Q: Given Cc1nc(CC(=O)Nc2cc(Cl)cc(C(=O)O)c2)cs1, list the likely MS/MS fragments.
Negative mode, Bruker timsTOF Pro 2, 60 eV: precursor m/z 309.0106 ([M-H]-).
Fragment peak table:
strong (>30%): 112.022 [C5H6NS-]
medium (5-30%): 70.984 70.996 71.992 90.034 [C6H4N-] 97.000 [C4H3NS-]
weak (<5%): 82.996 [C4H3S-] 89.025
CCS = 170.1
